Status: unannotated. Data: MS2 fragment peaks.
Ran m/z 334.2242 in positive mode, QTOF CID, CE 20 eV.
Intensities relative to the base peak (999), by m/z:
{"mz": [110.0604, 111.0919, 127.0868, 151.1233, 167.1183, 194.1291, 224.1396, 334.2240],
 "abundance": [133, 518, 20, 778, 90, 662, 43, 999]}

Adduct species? [M+H]+
Chemical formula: C17H27N5O2
What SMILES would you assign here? CCC(NC(=O)N(C)Cc1c(C)noc1C)c1c(C)nn(C)c1C
